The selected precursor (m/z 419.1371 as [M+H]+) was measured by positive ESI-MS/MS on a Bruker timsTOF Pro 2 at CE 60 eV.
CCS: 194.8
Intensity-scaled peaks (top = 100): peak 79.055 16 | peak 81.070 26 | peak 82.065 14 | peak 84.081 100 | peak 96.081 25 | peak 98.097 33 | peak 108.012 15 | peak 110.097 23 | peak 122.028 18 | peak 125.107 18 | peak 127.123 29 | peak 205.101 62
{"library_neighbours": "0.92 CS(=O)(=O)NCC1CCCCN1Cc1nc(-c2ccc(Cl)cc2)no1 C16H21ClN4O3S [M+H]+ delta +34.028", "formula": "C17H21F3N4O3S", "precursor_ion": "C17H22F3N4O3S+", "fragments": "127.123 C7H15N2+; 98.097 C6H12N+; 84.081 C5H10N+", "groups": "tertiary amine, sulfonamide, benzene ring, piperidine, trifluoromethyl", "smiles": "CS(=O)(=O)NCC1CCCCN1Cc1nc(-c2cccc(C(F)(F)F)c2)no1"}
